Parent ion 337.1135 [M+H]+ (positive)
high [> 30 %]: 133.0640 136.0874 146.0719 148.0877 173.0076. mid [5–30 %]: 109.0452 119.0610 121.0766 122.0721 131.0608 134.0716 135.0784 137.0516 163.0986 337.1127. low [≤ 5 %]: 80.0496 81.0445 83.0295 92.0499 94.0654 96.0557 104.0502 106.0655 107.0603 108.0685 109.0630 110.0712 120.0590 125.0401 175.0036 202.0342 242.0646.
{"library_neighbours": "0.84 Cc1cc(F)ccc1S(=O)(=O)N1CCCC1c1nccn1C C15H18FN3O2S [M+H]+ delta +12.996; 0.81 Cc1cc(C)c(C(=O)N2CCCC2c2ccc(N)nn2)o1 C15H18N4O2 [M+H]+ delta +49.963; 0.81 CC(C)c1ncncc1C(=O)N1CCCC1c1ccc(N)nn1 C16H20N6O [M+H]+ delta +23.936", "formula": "C15H17FN4O2S", "fragments": "173.0076 C7H6FO2S+; 136.0874 C7H10N3+; 134.0716 C7H8N3+; 131.0608 C8H7N2+; 121.0766 C7H9N2+; 109.0452 C7H6F+; 96.0557 C4H6N3+", "diagnostic_ions": "109.0452 = fluorobenzyl", "rdbe": "9", "groups": "sulfonamide, benzene ring, pyrrolidine, aryl fluoride", "smiles": "Cc1cccc(F)c1S(=O)(=O)N1CCCC1c1ccc(N)nn1", "name": "6-[1-(2-fluoro-6-methylbenzenesulfonyl)pyrrolidin-2-yl]pyridazin-3-amine", "instrument": "Bruker timsTOF Pro 2", "collision_energy": "40 eV", "ccs": "172.6"}
